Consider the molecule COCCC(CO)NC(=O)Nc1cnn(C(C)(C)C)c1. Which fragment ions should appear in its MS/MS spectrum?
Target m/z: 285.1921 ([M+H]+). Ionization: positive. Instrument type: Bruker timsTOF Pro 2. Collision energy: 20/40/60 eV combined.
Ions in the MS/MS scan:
abundant (30-100%): [70.066	120.102	140.119	197.104	211.120	253.167	267.183]
less abundant (5-30%): [84.056]
CCS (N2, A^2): 168.5
